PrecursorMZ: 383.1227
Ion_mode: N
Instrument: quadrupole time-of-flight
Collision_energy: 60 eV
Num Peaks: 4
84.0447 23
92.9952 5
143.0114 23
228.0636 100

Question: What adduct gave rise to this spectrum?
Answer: [M-H]-
Question: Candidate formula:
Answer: C18H19F3N2O4
Question: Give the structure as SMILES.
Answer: O=C(O)C1CCCN(C(=O)c2cc(N3CCCC3=O)cc(C(F)(F)F)c2)C1
Question: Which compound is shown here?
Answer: (3S)-1-[3-(2-oxopyrrolidin-1-yl)-5-(trifluoromethyl)benzoyl]piperidine-3-carboxylic acid
